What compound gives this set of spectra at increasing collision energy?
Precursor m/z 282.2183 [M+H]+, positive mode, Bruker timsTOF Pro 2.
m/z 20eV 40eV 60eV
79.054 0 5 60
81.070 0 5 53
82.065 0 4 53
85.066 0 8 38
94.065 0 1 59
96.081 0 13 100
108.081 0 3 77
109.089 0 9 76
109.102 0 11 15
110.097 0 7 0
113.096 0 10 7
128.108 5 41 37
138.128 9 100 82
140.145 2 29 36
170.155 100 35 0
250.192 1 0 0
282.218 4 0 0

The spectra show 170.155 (C10H20NO+) as the strongest signal at low energy, with 96.081 (C6H10N+) taking its place at high energy.
{"fragments": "170.155 C10H20NO+; 140.145 C9H18N+; 138.128 C9H16N+; 128.108 C7H14NO+; 109.102 C8H13+; 109.089 C7H11N+; 108.081 C7H10N+; 96.081 C6H10N+", "formula": "C15H27N3O2", "smiles": "CCCc1noc(CN2CCCC2(CCC)COC)n1", "name": "5-{[2-(methoxymethyl)-2-propylpyrrolidin-1-yl]methyl}-3-propyl-1,2,4-oxadiazole"}
